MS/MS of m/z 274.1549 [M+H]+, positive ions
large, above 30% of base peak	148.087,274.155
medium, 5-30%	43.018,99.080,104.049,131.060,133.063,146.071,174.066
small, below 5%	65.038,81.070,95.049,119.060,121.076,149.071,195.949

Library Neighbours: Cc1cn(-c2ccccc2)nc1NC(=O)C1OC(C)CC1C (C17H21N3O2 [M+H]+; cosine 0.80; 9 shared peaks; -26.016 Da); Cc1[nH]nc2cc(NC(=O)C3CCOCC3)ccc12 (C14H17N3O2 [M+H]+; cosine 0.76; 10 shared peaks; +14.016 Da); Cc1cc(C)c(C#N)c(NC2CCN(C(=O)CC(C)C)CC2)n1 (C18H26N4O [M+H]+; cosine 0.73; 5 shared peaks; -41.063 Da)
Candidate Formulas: C15H19N3O2 (-0.4 ppm), C12H23ClF3N (+1.9 ppm), C10H20ClN7 (+2.8 ppm), C10H22F3N3S (-3.8 ppm), C12H20FN3O3 (-4.6 ppm); 8 CHNOPSFCl formulas within 5 ppm
Formula: C15H19N3O2
Fragments: 148.087 C8H10N3+; 133.063 C7H7N3+; 43.018 C2H3O+
Smiles: Cc1cc(NC(=O)C2OC(C)CC2C)cc2[nH]ncc12
Instrument: Orbitrap ID-X, MSn scans merged into one pseudo-MS2
Collision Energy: merged NCE 20/40/45/60
